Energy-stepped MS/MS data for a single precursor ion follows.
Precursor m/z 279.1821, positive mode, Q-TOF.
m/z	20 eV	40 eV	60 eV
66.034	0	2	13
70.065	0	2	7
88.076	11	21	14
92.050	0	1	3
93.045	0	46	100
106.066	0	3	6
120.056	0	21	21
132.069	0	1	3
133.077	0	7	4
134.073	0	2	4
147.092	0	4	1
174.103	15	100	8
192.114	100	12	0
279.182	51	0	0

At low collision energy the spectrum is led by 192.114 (C10H14N3O+); at high energy, 93.045 (C5H5N2+) takes over.
Adduct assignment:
[M+H]+
Molecular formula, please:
C14H22N4O2
SMILES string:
Cc1nccc(C(=O)NCC(C)(C)N2CCOCC2)n1
